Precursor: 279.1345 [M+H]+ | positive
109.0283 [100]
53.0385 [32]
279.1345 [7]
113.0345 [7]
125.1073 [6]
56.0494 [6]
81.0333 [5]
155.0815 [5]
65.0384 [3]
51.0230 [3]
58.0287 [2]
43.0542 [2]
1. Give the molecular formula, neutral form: C14H18N2O4
2. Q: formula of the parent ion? C14H19N2O4+
3. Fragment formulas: 125.1073 C7H13N2+; 109.0283 C6H5O2+; 81.0333 C5H5O+; 56.0494 C3H6N+; 53.0385 C4H5+
4. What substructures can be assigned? amide; imide; furan
5. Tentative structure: CCCN(C(=O)c1occc1C)C1CC(=O)N(C)C1=O
6. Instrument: Orbitrap ID-X, MSn scans merged into one pseudo-MS2
7. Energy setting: merged NCE 15/20/40/60
